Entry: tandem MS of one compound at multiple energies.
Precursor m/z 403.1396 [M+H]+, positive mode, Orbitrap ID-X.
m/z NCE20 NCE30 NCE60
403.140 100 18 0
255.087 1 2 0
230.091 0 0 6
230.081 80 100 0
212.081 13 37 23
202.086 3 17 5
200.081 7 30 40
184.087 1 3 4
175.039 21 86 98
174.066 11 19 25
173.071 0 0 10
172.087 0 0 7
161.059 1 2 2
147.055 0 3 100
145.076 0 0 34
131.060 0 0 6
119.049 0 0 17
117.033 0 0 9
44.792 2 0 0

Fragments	230.081 C13H12NO3+, 212.081 C12H10N3O+, 202.086 C12H12NO2+, 200.081 C11H10N3O+, 175.039 C10H7O3+, 174.066 C9H8N3O+, 119.049 C8H7O+
Formula	C22H18N4O4
Smiles	COc1cccc2cc(C(=O)N3CC(n4nc(-c5ccncc5)ccc4=O)C3)oc12
